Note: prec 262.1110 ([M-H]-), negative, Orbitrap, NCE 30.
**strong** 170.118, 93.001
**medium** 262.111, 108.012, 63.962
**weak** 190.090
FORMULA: C11H21NO4S
SMILES: CCS(=O)(=O)NC(CC1CCCCC1)C(=O)O
